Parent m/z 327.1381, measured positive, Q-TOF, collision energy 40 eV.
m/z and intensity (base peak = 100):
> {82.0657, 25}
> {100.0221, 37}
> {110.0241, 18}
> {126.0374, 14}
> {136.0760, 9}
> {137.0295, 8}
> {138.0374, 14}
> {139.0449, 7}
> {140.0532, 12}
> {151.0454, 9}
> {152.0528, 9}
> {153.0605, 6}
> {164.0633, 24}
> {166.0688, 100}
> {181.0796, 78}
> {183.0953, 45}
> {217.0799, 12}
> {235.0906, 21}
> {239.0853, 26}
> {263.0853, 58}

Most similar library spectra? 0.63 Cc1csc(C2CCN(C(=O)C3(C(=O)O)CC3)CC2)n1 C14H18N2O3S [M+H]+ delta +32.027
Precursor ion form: [M+H]+
exact_mass_neutral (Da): 326.1300
Assigned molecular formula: C15H22N2O4S
For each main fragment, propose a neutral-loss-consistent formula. 263.0853 C13H15N2O2S+, 183.0953 C9H15N2S+, 181.0796 C9H13N2S+, 166.0688 C9H12NS+, 100.0221 C4H6NS+
Structural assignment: CCOC(=O)CC(O)C(=O)N1CCC(c2nc(C)cs2)CC1
Identified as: ethyl 3-hydroxy-4-[4-(4-methyl-1,3-thiazol-2-yl)piperidin-1-yl]-4-oxobutanoate
